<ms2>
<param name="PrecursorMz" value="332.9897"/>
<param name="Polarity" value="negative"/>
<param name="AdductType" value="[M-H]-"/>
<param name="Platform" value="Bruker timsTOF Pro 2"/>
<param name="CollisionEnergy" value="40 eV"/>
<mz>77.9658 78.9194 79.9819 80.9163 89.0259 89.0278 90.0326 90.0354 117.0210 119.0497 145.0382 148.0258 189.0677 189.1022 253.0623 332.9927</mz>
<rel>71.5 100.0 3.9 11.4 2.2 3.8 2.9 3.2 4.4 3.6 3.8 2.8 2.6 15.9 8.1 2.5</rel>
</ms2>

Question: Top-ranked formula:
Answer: C11H15BrN2O3S
Question: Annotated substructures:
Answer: amide, sulfonamide, benzene ring, aryl bromide
Question: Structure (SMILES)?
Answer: CCN(CC)C(=O)c1ccc(Br)c(S(N)(=O)=O)c1
